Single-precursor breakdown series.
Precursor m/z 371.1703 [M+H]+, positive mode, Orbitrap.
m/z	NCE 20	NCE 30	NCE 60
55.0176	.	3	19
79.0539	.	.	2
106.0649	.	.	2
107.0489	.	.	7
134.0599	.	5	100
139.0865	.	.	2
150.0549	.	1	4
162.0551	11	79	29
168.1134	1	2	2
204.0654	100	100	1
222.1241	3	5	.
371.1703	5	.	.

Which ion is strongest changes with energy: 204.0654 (C11H10NO3+) at the low end, 134.0599 (C8H8NO+) at the high end.
{"fragments": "204.0654 C11H10NO3+, 162.0551 C9H8NO2+, 134.0599 C8H8NO+, 55.0176 C3H3O+", "formula": "C19H22N4O4", "smiles": "c12ccccc1N(CCC(=O)N1CCCC(c3nc(C)no3)C1)C(=O)CO2"}
